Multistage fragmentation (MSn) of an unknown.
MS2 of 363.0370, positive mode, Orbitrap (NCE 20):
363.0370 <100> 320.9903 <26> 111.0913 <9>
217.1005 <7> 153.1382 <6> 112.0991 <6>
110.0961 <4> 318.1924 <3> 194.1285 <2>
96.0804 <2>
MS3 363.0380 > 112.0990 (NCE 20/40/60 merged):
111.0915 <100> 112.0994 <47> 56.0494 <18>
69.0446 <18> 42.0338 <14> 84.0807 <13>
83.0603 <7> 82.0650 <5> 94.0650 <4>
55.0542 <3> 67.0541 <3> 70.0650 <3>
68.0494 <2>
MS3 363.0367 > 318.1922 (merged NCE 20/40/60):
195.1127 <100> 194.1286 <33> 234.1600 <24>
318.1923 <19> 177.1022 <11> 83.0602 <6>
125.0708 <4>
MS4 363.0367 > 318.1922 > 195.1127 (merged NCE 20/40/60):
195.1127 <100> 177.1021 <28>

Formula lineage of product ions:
C13H20BrN2O3S+ -(C7H8BrO3S)-> C6H12N2+
{"adduct": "[M+H]+", "formula": "C13H19BrN2O3S", "smiles": "CC1CC(N2CCCC2)CN1S(=O)(=O)c1occc1Br"}
